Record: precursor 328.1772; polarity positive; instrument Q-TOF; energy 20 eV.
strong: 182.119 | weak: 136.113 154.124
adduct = [M+H]+
candidate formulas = C14H30FNO2S2 (-0.8 ppm), C17H21N5O2 (+1.2 ppm), C14H25ClF3N3 (+3.1 ppm), C12H27FN3O4P (-7.3 ppm); 30 CHNOPSFCl formulas within 10 ppm
formula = C17H21N5O2
fragments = 182.119 C10H16NO2+
groups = carboxylic acid, tertiary amine, benzene ring, pyrrolidine
smiles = O=C(O)C1CC2CCCCC2N1Cc1nnnn1-c1ccccc1
